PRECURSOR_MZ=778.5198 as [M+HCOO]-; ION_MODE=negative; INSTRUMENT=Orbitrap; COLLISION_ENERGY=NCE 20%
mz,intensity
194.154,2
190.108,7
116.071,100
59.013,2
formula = C41H71N3O8
fragments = 190.108 C8H16NO4-, 116.071 C5H10NO2-
class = Organooxygen compounds
name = Tildipirosin
smiles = C1(C)CC(CCN2CCCCC2)C(OC2OC(C)C(O)C(N(C)C)C2O)C(C)C(O)CC(=O)OC(CC)C(CN2CCCCC2)C=C(C)C=CC1=O
